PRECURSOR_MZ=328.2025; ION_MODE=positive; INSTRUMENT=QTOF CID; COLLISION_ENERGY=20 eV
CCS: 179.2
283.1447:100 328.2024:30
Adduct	[M+H]+
Candidate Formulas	C14H28F3N3S (-1.2 ppm), C19H25N3O2 (+1.7 ppm), C16H26FN3O3 (-1.8 ppm), C12H30FN5S2 (+7.8 ppm); 27 CHNOPSFCl formulas within 10 ppm
Formula	C19H25N3O2
Smiles	CN(C)CCN(CC1CCCO1)C(=O)c1nccc2ccccc12
